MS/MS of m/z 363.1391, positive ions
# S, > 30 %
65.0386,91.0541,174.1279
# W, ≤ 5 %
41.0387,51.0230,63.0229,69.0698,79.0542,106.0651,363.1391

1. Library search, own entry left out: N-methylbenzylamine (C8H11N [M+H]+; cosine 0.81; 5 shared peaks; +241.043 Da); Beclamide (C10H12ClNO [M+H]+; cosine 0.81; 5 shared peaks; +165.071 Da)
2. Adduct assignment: [M+H]+
3. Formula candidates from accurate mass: C23H19FO3 (0.0 ppm), C20H24Cl2N2 (+0.5 ppm), C15H21ClF2N4O2 (-0.8 ppm), C12H24F2N2O6S (-1.4 ppm); 50 CHNOPSFCl formulas within 5 ppm
4. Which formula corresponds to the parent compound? C20H24Cl2N2
5. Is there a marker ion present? 91.0541 = benzyl/tropylium
6. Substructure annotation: secondary amine; tertiary amine; benzene ring; piperidine; aryl chloride
7. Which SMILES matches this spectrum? Clc1ccc(CCNC2CCN(Cc3ccccc3)CC2)c(Cl)c1
8. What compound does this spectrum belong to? NAE-IN-M22
9. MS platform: Orbitrap ID-X, MSn scans merged into one pseudo-MS2
10. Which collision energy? stepped or merged NCE 20/30/40/60
